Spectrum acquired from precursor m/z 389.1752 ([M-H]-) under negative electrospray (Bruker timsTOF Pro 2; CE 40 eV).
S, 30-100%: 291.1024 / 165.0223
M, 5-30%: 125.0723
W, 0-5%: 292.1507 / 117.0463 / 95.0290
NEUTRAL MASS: 390.1823
FORMULA: C20H27ClN4O2
SMILES: Cn1c(CNC(=O)C2CCCN2C(=O)CC(C)(C)C)nc2cccc(Cl)c21
